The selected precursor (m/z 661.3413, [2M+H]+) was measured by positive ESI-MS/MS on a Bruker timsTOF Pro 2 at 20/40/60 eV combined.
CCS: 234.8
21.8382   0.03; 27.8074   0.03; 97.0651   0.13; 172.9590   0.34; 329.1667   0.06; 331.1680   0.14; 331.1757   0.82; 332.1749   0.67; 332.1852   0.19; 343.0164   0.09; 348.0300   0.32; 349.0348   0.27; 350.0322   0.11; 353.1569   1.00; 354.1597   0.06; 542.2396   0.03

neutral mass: 330.1667
formula: C15H21F3N4O
fragments: 97.0651 C6H9O+
groups: amide; trifluoromethyl
smiles: CCC1(C(=O)N(C)Cc2nnc3n2CCCC3C(F)(F)F)CC1
